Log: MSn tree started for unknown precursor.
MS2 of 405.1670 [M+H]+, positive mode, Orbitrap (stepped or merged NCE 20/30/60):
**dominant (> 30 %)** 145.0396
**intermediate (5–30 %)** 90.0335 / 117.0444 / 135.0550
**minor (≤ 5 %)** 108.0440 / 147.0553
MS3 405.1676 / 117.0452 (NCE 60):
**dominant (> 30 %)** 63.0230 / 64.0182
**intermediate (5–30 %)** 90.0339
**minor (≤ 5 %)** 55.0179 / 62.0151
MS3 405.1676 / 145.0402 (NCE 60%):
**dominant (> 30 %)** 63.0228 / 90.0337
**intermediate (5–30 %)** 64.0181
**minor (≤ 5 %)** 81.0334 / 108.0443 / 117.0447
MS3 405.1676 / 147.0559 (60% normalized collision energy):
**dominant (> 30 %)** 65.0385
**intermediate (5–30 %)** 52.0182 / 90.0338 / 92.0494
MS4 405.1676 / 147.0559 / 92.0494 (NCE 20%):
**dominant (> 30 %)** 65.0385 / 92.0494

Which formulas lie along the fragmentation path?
C21H21N6O3+, minus C14H16N4O3 gives C7H5N2+
C21H21N6O3+, minus C13H16N4O2 gives C8H5N2O+
C21H21N6O3+, minus C13H14N4O2 gives C8H7N2O+, minus C2HNO gives C6H6N+
Question: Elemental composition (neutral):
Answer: C21H20N6O3
Question: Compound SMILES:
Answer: O=C1COCC(CC2CN(C(=O)c3cccc(-n4cnnn4)c3)c3ccccc32)N1
